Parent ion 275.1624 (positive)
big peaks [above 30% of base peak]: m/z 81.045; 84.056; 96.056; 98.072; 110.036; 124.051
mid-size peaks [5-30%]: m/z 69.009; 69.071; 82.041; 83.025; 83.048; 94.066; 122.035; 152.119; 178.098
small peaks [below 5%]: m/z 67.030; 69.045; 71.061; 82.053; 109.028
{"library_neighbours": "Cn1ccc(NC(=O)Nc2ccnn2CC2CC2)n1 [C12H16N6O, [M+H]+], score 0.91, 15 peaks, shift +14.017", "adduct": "[M+H]+", "formula": "C13H18N6O", "precursor_ion": "C13H19N6O+", "smiles": "Cn1ccc(NC(=O)Nc2cc(C3CCCC3)[nH]n2)n1", "name": "1-(5-cyclopentyl-1H-pyrazol-3-yl)-3-(1-methyl-1H-pyrazol-3-yl)urea", "instrument": "Bruker timsTOF Pro 2", "collision_energy": "60 eV", "ccs": "167.8"}
